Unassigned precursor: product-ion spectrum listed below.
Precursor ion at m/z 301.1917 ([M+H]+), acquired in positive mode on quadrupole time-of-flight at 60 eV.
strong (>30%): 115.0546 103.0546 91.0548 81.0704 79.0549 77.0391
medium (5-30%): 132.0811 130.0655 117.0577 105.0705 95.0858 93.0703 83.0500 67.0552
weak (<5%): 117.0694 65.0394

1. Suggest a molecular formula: C18H24N2O2
2. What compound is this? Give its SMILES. c12ccccc1C(N)C(NC(=O)C1(C3CC3)CCOCC1)C2
3. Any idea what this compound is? N-[(1R,2R)-1-amino-2,3-dihydro-1H-inden-2-yl]-4-cyclopropyloxane-4-carboxamide
